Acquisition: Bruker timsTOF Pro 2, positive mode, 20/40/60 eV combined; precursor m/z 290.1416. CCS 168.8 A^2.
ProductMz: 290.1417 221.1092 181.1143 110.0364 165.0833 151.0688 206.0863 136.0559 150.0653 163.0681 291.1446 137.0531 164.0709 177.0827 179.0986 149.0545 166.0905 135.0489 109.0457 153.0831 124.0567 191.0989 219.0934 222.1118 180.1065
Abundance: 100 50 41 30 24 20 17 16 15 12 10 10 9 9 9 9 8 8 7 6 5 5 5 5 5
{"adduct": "[M+H]+", "neutral_mass": "289.1339", "candidate_formulas": "C14H16FN5O (+1.5 ppm), C14H24FNS2 (+3.1 ppm), C9H22F2N3O3P (-8.2 ppm); 21 CHNOPSFCl formulas within 10 ppm", "formula": "C14H16FN5O", "smiles": "CN1CCCN(C(=O)Cn2cncn2)c2ccc(F)cc21", "name": "1-(7-fluoro-5-methyl-2,3,4,5-tetrahydro-1H-1,5-benzodiazepin-1-yl)-2-(1H-1,2,4-triazol-1-yl)ethan-1-one"}
